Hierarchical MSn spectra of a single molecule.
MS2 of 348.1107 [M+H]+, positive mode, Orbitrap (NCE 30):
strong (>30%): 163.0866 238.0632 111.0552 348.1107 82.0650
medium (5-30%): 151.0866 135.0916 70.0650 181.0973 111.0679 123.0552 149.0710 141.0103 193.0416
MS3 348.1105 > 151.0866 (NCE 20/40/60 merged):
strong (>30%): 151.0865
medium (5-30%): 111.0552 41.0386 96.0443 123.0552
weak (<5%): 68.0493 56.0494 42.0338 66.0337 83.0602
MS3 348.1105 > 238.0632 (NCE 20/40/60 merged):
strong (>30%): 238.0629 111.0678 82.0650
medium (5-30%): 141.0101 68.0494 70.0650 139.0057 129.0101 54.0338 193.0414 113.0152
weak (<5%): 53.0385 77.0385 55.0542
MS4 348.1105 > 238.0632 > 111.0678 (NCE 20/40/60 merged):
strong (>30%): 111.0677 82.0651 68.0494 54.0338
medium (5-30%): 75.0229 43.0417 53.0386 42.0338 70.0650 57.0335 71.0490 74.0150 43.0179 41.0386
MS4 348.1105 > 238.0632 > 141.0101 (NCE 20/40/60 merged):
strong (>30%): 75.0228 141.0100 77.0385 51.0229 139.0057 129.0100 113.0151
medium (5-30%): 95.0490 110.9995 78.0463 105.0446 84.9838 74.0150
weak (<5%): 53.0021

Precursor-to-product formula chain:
C17H19ClN3O3+ -(C9H8ClNO2)-> C8H11N2O+
C17H19ClN3O3+ -(C5H6N2O)-> C12H13ClNO2+ -(C6H4ClO)-> C6H9NO+
C17H19ClN3O3+ -(C5H6N2O)-> C12H13ClNO2+ -(C5H7NO)-> C7H6ClO+
{"formula": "C17H18ClN3O3", "smiles": "Cc1ccc(=O)n(CC2CN(C(=O)COc3cccc(Cl)c3)C2)n1"}
